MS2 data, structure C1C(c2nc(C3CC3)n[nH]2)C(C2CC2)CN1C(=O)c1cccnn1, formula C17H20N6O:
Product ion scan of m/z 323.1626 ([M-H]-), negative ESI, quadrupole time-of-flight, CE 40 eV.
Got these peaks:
# Ion m/z | RelativeIntensity | Ion
121.0650 | 24 | C8H9O-
134.0354 | 2 | C6H4N3O-
134.0735 | 4 | C7H8N3-
146.0712 | 2 | C8H8N3-
147.0802 | 8 | 
171.0795 | 4 | 
172.0772 | 3 | 
172.0879 | 21 | C10H10N3-
174.1022 | 5 | C10H12N3-
188.1194 | 100 | C11H14N3-
200.1186 | 3 | C12H14N3-
215.1304 | 57 | C12H15N4-
243.1272 | 3 | C13H15N4O-
323.1646 | 28 | C17H19N6O-
CCS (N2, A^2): 181.5
